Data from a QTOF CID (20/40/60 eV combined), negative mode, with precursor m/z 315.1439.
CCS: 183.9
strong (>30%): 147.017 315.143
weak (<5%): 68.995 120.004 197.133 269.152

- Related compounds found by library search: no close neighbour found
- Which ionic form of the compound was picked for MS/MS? [M-H]-
- Possible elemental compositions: C14H19F3N4O (+0.3 ppm), C11H20F4N4O2 (-3.4 ppm), C11H21ClN8O (-4.8 ppm), C14H22F2N4S (-6.8 ppm), C16H22F2O4 (+8.1 ppm); 39 CHNOPSFCl formulas within 10 ppm
- Elemental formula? C14H19F3N4O
- Assigned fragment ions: 147.017 C5H2F3N2-
- Any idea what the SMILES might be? c1(C(=O)NCC2CCCCN2CC)cnc(C(F)(F)F)nc1
- So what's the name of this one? N-[(1-ethylpiperidin-2-yl)methyl]-2-(trifluoromethyl)pyrimidine-5-carboxamide
